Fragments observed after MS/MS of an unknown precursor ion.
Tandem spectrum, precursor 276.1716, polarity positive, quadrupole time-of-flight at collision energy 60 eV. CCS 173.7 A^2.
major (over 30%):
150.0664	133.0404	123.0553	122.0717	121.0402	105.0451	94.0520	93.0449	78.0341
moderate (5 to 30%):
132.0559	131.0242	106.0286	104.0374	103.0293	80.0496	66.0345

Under [M+H]+, neutral M equals 276.1716 - 1.0073 = 275.1643 Da.
How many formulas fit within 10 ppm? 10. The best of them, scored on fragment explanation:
C15H21N3O2 +3.4 ppm, 100%
C10H22ClN7 +6.5 ppm, 58%
C10H19F2N7 -9.7 ppm, 54%
Preferred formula C15H21N3O2 -- +3.4 ppm, RDBE 7, strongest fragment support.
MS2 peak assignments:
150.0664 C7H8N3O+, loss of C8H14O
123.0553 C6H7N2O+, loss of C9H15NO
121.0402 C6H5N2O+, loss of C9H17NO
94.0520 C5H6N2+, loss of C10H16NO2
93.0449 C5H5N2+, loss of C10H17NO2
Parts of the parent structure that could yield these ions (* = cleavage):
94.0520 *Nc1ccc(*)cn1
93.0449 *Nc1ccc(*)cn1
Output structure CC1CN(C(=O)c2ccc(NC(=O)C(C)(C)C)nc2)C1, formula C15H21N3O2.
